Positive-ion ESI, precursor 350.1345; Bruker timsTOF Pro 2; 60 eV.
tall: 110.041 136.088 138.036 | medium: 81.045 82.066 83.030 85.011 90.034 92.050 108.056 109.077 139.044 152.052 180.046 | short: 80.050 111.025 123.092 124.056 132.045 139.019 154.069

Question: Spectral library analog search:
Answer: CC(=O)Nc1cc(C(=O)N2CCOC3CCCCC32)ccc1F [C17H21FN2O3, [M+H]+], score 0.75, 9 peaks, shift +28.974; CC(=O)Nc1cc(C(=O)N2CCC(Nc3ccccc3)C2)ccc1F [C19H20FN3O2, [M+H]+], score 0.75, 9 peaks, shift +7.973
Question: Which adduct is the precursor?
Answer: [M+H]+
Question: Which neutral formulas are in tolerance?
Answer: C17H20FN3O2S (+3.4 ppm), C9H25ClFN7S2 (-3.8 ppm), C12H23N5O3S2 (+8.6 ppm); 74 CHNOPSFCl formulas within 10 ppm
Question: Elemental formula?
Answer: C17H20FN3O2S
Question: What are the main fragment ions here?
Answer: 180.046 C9H7FNO2+; 139.044 C7H6FNO+; 138.036 C7H5FNO+; 110.041 C6H5FN+; 90.034 C6H4N+
Question: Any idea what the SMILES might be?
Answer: CC(=O)Nc1cc(C(=O)NCCc2csc(C(C)C)n2)ccc1F
Question: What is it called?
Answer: 3-acetamido-4-fluoro-N-{2-[2-(propan-2-yl)-1,3-thiazol-4-yl]ethyl}benzamide
